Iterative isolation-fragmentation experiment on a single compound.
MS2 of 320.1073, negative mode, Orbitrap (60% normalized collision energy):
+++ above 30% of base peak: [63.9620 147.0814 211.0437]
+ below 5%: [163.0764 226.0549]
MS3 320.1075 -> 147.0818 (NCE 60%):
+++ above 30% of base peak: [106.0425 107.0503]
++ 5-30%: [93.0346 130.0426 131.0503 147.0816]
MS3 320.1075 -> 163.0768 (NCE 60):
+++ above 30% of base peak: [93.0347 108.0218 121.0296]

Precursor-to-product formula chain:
C15H18N3O3S- -(C5H7N3O2S)-> C10H11O-
{"adduct": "[M-H]-", "formula": "C15H19N3O3S", "smiles": "Cc1n[nH]c(C)c1NS(=O)(=O)c1ccc2c(c1)CC(C)(C)O2"}
